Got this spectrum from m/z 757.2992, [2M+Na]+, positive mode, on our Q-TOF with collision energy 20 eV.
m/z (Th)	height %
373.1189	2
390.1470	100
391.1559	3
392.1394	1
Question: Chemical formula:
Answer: C17H25N3O4S
